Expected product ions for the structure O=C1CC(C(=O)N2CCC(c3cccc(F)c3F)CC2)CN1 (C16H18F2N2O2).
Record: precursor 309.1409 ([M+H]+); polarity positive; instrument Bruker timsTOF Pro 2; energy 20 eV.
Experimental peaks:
84.045/45, 198.109/337, 210.110/36, 252.119/204, 280.115/817, 281.114/48, 281.123/74, 292.114/71, 309.141/999
CCS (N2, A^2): 173.7
